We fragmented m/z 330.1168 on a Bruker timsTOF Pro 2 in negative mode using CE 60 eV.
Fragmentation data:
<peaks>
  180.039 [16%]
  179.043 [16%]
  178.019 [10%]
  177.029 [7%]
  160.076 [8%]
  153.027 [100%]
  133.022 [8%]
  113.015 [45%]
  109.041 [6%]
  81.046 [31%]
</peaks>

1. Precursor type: [M-H]-
2. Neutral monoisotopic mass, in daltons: 331.1245
3. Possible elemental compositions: C16H15F2N5O (-1.2 ppm), C12H22N5O2PS (+2.7 ppm), C12H24Cl2FN3O2 (+3.4 ppm), C9H22ClN5O6 (-5.4 ppm); 54 CHNOPSFCl formulas within 10 ppm
4. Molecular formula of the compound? C16H15F2N5O
5. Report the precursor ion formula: C16H14F2N5O-
6. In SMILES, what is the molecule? Cn1ccnc1C1OCCC1Nc1ncnc2cc(F)c(F)cc12
7. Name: 6,7-difluoro-N-[(2S,3S)-2-(1-methyl-1H-imidazol-2-yl)oxolan-3-yl]quinazolin-4-amine
